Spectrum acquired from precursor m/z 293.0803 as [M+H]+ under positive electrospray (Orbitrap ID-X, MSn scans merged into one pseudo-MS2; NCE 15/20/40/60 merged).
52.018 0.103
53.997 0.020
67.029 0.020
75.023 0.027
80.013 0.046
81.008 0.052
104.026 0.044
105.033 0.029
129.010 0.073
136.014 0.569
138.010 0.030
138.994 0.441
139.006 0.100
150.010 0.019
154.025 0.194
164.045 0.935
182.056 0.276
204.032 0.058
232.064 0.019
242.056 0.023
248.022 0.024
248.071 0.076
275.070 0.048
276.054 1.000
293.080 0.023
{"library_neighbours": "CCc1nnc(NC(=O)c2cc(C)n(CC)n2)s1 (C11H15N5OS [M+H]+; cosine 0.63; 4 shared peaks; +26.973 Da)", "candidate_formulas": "C13H13ClN4O2 (+1.1 ppm), C8H18F2N2O3S2 (+1.1 ppm), C10H13F5O4 (-1.3 ppm), C8H16ClF3N4S (-2.1 ppm), C11H9FN6O3 (+3.4 ppm); 27 CHNOPSFCl formulas within 5 ppm", "formula": "C13H13ClN4O2", "neutral_losses": "H3N (ammonia) to 276.054", "diagnostic_ions": "105.033 = benzoyl", "smiles": "CCn1cc(NC(=O)c2ccc(Cl)cc2)c(C(N)=O)n1"}
